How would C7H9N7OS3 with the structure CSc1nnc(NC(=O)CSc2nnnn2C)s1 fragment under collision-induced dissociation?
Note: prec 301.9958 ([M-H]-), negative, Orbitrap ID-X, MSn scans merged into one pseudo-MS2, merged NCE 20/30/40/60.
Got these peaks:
40.0064:9 42.0095:25 55.0298:100 57.9754:40 60.9752:18 66.0096:14 84.9864:62 112.9813:54 115.0081:16 139.9923:31 169.0182:10 171.9640:13 197.0244:31 217.9513:17 228.0122:24 301.9949:74
